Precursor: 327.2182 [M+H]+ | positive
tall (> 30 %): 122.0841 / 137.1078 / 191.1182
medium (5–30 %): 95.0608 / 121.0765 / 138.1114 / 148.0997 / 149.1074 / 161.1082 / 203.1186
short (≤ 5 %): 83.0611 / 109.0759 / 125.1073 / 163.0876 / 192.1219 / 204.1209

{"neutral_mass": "326.2107", "formula": "C19H26N4O", "fragments": "203.1186 C12H15N2O+, 191.1182 C11H15N2O+, 161.1082 C10H13N2+, 149.1074 C9H13N2+, 148.0997 C9H12N2+, 137.1078 C8H13N2+, 122.0841 C7H10N2+, 121.0765 C7H9N2+", "smiles": "CC(=O)N1CCCc2cc(NCc3c[nH]nc3C(C)(C)C)ccc21", "instrument": "Bruker timsTOF Pro 2", "collision_energy": "40 eV", "ccs": "192.0"}
